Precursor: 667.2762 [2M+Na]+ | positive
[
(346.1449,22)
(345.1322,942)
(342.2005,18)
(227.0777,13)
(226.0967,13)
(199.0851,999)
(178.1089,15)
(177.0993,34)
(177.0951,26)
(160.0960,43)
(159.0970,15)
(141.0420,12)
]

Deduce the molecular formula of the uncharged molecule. C18H18N4O2
Which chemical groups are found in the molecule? amide; benzene ring; pyridine
Putative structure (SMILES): O=C(NC(c1nc(-c2ccccc2)no1)C(C)C)c1ccccn1
Substance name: N-[2-methyl-1-(3-phenyl-1,2,4-oxadiazol-5-yl)propyl]pyridine-2-carboxamide
MS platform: Bruker timsTOF Pro 2
Collision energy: 60 eV
Collision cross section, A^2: 250.5
